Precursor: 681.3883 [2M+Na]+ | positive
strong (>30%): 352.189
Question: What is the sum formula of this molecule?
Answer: C20H27NO3
Question: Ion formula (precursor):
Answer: C40H54N2NaO6+
Question: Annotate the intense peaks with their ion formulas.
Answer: 352.189 C20H27NNaO3+
Question: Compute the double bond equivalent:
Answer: 8
Question: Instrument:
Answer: Bruker timsTOF Pro 2
Question: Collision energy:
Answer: 60 eV
Question: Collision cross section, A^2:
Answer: 264.5
